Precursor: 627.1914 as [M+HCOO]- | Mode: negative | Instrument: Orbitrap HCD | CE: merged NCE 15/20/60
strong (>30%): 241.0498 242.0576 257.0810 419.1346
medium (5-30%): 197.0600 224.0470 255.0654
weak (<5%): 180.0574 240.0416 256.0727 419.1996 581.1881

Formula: C27H34O14
Np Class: Shikimates and Phenylpropanoids / Stilbenoids
Name: Gnetifolin K
Smiles: COc1cc(C=Cc2cc(O)cc(OC3OC(CO)C(O)C(O)C3O)c2)ccc1OC1OC(CO)C(O)C(O)C1O
Reported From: Gnetum gnemon
